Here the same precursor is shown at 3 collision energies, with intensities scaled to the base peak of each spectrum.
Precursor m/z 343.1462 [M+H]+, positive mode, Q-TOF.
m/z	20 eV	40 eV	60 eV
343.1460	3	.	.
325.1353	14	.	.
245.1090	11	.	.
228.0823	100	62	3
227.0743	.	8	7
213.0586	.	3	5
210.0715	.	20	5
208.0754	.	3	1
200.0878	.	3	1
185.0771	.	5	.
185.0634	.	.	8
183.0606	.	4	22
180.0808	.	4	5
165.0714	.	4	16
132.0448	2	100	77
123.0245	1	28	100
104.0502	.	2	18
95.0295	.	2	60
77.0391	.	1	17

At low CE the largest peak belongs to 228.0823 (C14H11FNO+); by high CE, 123.0245 (C7H4FO+) is largest.
Fragments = 325.1353 C19H18FN2O2+, 245.1090 C14H14FN2O+, 228.0823 C14H11FNO+, 210.0715 C14H9FN+, 132.0448 C8H6NO+, 123.0245 C7H4FO+, 95.0295 C6H4F+, 77.0391 C6H5+
Formula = C19H19FN2O3
Smiles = c1(NC(=O)c2cccc(F)c2)cccc(CNC(=O)C2(O)CCC2)c1
